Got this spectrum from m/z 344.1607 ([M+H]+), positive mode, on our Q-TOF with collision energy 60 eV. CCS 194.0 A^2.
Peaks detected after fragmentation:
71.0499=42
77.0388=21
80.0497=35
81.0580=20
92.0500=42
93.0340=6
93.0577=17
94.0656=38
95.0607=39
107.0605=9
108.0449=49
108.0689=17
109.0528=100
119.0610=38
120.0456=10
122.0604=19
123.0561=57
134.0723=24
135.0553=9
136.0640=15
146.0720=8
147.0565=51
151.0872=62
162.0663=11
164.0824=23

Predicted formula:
C18H21N3O4
Predicted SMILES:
C1CC1c1nc(COc2ccc(NC(=O)CC3CCCO3)cc2)no1
